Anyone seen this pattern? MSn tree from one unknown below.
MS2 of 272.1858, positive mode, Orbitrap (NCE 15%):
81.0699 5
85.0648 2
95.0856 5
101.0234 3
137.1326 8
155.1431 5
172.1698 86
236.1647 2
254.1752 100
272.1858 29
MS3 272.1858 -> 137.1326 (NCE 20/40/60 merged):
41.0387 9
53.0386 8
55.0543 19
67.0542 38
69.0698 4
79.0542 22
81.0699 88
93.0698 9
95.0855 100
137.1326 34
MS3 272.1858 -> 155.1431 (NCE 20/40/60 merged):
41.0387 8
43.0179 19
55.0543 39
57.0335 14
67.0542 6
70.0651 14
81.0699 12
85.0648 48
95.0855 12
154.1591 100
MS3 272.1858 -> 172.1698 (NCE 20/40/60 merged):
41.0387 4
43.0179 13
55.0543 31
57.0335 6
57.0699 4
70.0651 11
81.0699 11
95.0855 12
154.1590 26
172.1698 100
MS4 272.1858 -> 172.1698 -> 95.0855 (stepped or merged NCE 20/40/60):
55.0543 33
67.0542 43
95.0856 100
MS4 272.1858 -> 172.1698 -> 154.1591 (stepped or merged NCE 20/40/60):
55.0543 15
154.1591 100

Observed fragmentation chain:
C14H26NO4+ -(C4H9NO4)-> C10H17+
C14H26NO4+ -(C4H7NO3)-> C10H19O+
C14H26NO4+ -(C4H4O3)-> C10H22NO+ -(C3H11NO)-> C7H11+
C14H26NO4+ -(C4H4O3)-> C10H22NO+ -(H2O)-> C10H20N+
- What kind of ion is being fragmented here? [M+H]+
- What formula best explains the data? C14H25NO4
- Structure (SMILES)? C(CC)CCCCC(=O)C(C)NC(=O)CCC(=O)O
